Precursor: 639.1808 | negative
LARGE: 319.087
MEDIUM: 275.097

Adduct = [2M-H]-
Neutral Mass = 320.0943
Formula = C14H16N4O3S
Instrument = Bruker timsTOF Pro 2
Collision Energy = 20 eV
Ccs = 245.6
